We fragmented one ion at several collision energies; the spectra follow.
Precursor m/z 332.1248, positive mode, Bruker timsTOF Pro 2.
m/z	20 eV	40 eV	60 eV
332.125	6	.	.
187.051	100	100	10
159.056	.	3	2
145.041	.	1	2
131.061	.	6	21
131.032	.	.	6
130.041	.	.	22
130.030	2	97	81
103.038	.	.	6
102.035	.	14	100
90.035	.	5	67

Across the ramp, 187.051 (C10H7N2O2+) is the base peak at the low end and 102.035 (C7H4N+) at the high end.
Which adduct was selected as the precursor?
[M+H]+
MS2 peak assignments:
187.051 C10H7N2O2+, 131.061 C8H7N2+, 130.030 C8H4NO+, 102.035 C7H4N+, 90.035 C6H4N+
Provide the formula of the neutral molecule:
C16H17N3O5
Annotation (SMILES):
Cc1noc(-c2ccccc2C(=O)N2CCOC(CC(=O)O)C2)n1
